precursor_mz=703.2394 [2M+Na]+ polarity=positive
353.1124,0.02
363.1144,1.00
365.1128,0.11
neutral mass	340.1245
formula	C19H20N2O2S
instrument	Bruker timsTOF Pro 2
collision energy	20 eV
ccs	254.1
